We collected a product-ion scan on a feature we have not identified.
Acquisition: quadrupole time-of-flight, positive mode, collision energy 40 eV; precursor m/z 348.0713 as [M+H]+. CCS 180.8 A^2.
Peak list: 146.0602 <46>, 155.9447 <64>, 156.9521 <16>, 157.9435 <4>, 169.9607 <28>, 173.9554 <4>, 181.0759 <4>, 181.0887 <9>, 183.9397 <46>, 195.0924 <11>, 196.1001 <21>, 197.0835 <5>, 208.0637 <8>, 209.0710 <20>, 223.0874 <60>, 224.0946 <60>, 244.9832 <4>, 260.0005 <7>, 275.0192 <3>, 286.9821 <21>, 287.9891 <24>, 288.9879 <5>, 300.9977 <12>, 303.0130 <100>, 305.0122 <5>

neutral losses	C2H7N (dimethylamine or ethylamine) to 303.0130
formula	C16H18BrN3O
groups	amide, tertiary amine, benzene ring, pyridine, aryl bromide
smiles	Cc1cc(CN(C)C)cc(NC(=O)c2ncccc2Br)c1
